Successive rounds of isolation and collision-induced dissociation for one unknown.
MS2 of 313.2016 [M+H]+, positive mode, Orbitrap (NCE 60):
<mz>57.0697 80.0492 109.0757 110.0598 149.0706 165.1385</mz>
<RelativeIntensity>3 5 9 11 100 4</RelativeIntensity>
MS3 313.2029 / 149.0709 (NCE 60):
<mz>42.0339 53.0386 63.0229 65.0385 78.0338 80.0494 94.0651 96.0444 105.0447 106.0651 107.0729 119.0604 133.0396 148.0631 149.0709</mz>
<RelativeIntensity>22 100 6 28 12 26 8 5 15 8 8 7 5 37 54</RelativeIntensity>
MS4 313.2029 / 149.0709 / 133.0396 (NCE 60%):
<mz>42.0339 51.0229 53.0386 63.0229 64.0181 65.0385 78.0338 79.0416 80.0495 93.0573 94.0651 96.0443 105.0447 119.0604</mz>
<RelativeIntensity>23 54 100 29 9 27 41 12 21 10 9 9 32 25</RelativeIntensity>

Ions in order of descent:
C18H25N4O+, minus C10H16N2 gives C8H9N2O+, minus CH4 gives C7H5N2O+
{"formula": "C18H24N4O", "smiles": "c1ccc(CN(CC(C)C)C(=O)Nc2cc(C)nc(C)c2)nc1"}
